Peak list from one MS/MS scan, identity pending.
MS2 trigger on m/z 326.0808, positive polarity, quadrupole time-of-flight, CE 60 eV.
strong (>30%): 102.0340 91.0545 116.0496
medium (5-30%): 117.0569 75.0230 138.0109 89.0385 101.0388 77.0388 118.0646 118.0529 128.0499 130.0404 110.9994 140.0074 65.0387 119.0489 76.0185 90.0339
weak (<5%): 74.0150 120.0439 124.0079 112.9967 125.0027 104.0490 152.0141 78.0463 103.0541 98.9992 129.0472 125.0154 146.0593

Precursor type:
[M+H]+
Proposed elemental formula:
C16H12ClN5O
Tentative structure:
c1(OCCn2nnc(-c3ccc(Cl)cc3)n2)cccc(C#N)c1
